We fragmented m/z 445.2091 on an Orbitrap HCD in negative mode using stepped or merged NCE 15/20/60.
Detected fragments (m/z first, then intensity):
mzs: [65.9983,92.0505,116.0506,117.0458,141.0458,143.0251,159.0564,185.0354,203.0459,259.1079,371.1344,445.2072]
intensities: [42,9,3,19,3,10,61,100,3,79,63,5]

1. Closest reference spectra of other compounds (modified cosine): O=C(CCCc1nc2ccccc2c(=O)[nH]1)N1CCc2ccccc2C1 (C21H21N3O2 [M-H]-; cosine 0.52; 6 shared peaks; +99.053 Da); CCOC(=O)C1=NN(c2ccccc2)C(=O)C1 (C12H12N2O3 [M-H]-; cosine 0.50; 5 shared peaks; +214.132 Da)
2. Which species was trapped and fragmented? [M-H]-
3. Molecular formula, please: C22H30N4O6
4. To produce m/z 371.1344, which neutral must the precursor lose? C4H10O
5. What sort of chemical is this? Benzenoids > Benzene and substituted derivatives > Phenylcarbamic acid esters
6. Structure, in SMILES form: O=C(CCCCCCNC(=O)c1cc(-c2ccc(NC(=O)OC(C)(C)C)cc2)on1)NO
